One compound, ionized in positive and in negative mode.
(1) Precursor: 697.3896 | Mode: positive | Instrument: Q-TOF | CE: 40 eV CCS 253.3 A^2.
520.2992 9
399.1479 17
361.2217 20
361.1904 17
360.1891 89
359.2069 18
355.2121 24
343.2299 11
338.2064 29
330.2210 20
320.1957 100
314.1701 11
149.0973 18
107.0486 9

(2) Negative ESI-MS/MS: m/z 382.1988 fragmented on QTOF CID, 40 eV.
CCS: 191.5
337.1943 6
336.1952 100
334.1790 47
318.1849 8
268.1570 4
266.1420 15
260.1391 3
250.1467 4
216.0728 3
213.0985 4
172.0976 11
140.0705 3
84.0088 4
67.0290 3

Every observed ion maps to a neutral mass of 337.2002 from 697.3896 as [2M+Na]+; 337.2006 from 382.1988 as [M+HCOO]-.
formula	C17H27N3O4
fragments	from the [2M+Na]+ precursor, 360.1891 C17H27N3NaO4+; 320.1957 C17H26N3O3+; 107.0486 C7H7O+
smiles	COCC1(C(=O)NC2CC(Cn3cccn3)CC2O)CCOCC1
name	rac-N-[(1R,2R)-2-hydroxy-4-[(1H-pyrazol-1-yl)methyl]cyclopentyl]-4-(methoxymethyl)oxane-4-carboxamide
